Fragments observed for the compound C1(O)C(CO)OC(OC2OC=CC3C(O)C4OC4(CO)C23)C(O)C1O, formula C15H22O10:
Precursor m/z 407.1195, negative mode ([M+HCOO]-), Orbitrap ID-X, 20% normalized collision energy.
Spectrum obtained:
pico 44.998 intens. 44
pico 127.040 intens. 16
pico 137.024 intens. 11
pico 163.040 intens. 14
pico 169.050 intens. 52
pico 181.050 intens. 28
pico 199.061 intens. 100
pico 361.114 intens. 12
